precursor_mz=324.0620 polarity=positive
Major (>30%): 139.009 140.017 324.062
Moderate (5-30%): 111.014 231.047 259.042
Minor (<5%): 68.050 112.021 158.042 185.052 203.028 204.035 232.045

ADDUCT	[M+H]+
CANDIDATE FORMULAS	C14H11F2N3O2S (+2.2 ppm), C13H13ClF3NO3 (+3.5 ppm), C14H6FN7O2 (-6.1 ppm), C12H5N9O3 (+9.9 ppm); 82 CHNOPSFCl formulas within 10 ppm
FORMULA	C14H11F2N3O2S
FRAGMENTS	259.042 C12H9N3O2S+, 158.042 C7H6F2NO+
SMILES	Cc1csc2nc(-c3ccc(OCC(F)F)cn3)[nH]c(=O)c12
NAME	2-[5-(2,2-difluoroethoxy)pyridin-2-yl]-5-methyl-3H,4H-thieno[2,3-d]pyrimidin-4-one
INSTRUMENT	Bruker timsTOF Pro 2
COLLISION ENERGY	stepped 20/40/60 eV
CCS	170.3
